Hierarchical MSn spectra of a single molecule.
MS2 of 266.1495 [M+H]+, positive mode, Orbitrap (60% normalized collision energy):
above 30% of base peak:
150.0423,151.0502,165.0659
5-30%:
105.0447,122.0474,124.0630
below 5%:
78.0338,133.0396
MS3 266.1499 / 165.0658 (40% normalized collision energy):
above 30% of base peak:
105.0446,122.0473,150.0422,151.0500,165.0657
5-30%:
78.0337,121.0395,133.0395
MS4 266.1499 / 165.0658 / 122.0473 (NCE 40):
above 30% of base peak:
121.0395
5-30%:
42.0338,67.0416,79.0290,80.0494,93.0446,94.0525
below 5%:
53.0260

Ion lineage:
C13H20N3O3+, minus C5H11NO gives C8H9N2O2+, minus C2H3O gives C6H6N2O+
Formula: C13H19N3O3
Smiles: COc1ccc(NC(=O)NCC2CCCO2)c(C)n1
